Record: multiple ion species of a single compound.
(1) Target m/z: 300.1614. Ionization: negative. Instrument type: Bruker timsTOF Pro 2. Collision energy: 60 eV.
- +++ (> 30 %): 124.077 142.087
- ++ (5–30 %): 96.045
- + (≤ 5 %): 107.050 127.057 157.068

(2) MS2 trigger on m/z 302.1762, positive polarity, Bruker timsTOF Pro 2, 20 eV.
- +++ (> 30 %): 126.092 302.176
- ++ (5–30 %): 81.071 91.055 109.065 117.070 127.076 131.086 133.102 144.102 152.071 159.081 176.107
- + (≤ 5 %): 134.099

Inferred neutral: 301.1687 from 300.1614 as [M-H]-; 301.1689 from 302.1762 as [M+H]+
1. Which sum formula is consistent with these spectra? C18H23NO3
2. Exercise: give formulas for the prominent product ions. from the [M-H]- precursor, 142.087 C7H12NO2-; 124.077 C7H10NO-; 96.045 C5H6NO-
3. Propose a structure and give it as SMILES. C(C(=O)NC1CCC(C(=O)O)CC1)C(C=C)c1ccccc1
